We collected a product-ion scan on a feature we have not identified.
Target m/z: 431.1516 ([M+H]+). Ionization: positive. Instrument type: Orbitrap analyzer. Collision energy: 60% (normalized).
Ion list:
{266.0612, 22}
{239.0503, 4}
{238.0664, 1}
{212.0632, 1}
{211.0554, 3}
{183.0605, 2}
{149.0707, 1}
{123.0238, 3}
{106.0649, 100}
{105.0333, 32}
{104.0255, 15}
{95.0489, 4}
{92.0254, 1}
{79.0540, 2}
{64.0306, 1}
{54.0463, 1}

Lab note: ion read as [M+H]+, so M = 431.1516 - 1.0073 = 430.1443 Da.
Accurate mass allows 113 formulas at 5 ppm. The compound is C24H19FN4O3 (+0.5 ppm, 17 rings plus double bonds).
Sub-formulas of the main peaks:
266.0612 C16H9FNO2+, loss of C8H11N3O
106.0649 C7H8N+, loss of C17H12FN3O3
105.0333 C7H5O+, loss of C17H15FN4O2; benzoyl
Best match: NC(=O)Nc1ccc(CNC(=O)c2ccccc2-c2ncc(-c3ccc(F)cc3)o2)cc1 [C24H19FN4O3]
